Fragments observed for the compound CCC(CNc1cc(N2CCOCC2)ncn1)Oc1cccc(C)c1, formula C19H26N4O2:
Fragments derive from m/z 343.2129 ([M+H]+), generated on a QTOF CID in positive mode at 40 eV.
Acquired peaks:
  Peak m/z        int        ion
  135.0671          4    C6H7N4+
  149.0835          5    C7H9N4+
  150.0912          4   C9H12NO+
  179.0929          4  C8H11N4O+
  180.1009         15
  181.1088         33  C8H13N4O+
  193.1089         28  C9H13N4O+
  205.1086          4 C10H13N4O+
  207.1243          4 C10H15N4O+
  235.1559        100 C12H19N4O+
